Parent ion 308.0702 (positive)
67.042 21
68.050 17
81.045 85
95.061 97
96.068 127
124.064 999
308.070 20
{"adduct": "[M+H]+", "candidate_formulas": "C13H13N3O4S (+0.8 ppm), C14H6FN7O (+3.7 ppm), C7H16Cl2FN5O3 (+4.9 ppm); 62 CHNOPSFCl formulas within 10 ppm", "formula": "C13H13N3O4S", "smiles": "Cn1cccc(NS(=O)(=O)c2ccc(C(N)=O)cc2)c1=O", "instrument": "Bruker timsTOF Pro 2", "collision_energy": "stepped 20/40/60 eV", "ccs": "167.1"}
